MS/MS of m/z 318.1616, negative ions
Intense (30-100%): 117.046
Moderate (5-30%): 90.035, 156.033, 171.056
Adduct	[M-H]-
Neutral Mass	319.1685
Formula	C20H21N3O
Fragments	171.056 C10H7N2O-, 156.033 C9H4N2O-, 117.046 C7H5N2-, 90.035 C6H4N-
Smiles	CC(NC(c1ccccc1)C1CC1)C(=O)Nc1cccc(C#N)c1
Instrument	Bruker timsTOF Pro 2
Collision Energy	60 eV
Ccs	184.2
